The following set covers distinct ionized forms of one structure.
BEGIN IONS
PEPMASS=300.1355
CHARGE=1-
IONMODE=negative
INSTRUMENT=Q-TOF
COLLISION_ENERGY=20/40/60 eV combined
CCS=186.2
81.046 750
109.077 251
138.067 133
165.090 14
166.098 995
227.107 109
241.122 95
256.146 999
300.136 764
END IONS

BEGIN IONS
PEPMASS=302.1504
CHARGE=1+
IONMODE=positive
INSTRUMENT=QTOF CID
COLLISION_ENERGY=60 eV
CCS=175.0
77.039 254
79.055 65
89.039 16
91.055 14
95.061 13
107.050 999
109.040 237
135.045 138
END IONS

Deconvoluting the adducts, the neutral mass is 301.1428 from 300.1355 as [M-H]-; 301.1431 from 302.1504 as [M+H]+.
formula	C16H19N3O3
fragments	from the [M+H]+ precursor, 135.045 C8H7O2+, 109.040 C5H5N2O+, 107.050 C7H7O+, 79.055 C6H7+, 77.039 C6H5+
smiles	CCn1nc(C)cc1C(=O)N(C)Cc1ccc(C(=O)O)cc1
